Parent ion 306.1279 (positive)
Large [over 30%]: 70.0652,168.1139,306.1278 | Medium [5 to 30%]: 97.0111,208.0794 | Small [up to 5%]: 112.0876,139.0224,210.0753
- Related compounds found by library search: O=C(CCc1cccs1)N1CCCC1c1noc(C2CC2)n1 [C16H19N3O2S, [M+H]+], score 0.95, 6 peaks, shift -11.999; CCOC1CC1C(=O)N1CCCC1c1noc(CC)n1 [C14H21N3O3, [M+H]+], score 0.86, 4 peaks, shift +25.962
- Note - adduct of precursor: [M+H]+
- Formula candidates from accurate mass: C11H22ClF2NO4 (+0.3 ppm), C15H19N3O2S (+2.7 ppm), C10H17F2N7S (-9.2 ppm); 40 CHNOPSFCl formulas within 10 ppm
- Provide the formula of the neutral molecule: C15H19N3O2S
- Which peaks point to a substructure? 70.0652 = pyrrolinium (proline/pyrrolidine immonium)
- Elucidated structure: CCc1nc(C2CCCN2C(=O)CCc2cccs2)no1
- What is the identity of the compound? 1-[2-(5-ethyl-1,2,4-oxadiazol-3-yl)pyrrolidin-1-yl]-3-(thiophen-2-yl)propan-1-one
- Instrument: Bruker timsTOF Pro 2
- Energy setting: 20 eV
- Collision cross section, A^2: 163.4
